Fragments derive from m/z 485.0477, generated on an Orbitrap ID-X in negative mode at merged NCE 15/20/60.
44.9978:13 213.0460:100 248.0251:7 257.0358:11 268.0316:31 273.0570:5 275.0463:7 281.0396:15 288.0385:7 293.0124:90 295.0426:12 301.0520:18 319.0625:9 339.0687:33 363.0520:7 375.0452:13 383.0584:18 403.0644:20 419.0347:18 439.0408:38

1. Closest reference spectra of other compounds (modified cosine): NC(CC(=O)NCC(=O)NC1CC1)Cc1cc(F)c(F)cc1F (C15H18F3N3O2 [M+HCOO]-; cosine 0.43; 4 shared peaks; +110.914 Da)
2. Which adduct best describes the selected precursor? [M+HCOO]-
3. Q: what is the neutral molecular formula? C18H12ClF3N4O4
4. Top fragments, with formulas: 439.0408 C18H11ClF3N4O4-, 419.0347 C18H10ClF2N4O4-, 403.0644 C18H10F3N4O4-, 383.0584 C18H9F2N4O4-, 288.0385 C14H5F3N3O-, 44.9978 CHO2-
5. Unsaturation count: 13
6. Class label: Organoheterocyclic compounds > Quinolines and derivatives > Quinoline carboxylic acids
7. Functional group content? carboxylic acid, alcohol, aniline nitrogen, benzene ring, pyridine, aryl fluoride, aryl chloride
8. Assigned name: Delafloxacin
9. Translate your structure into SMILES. Nc1nc(-n2cc(C(=O)O)c(=O)c3cc(F)c(N4CC(O)C4)c(Cl)c32)c(F)cc1F
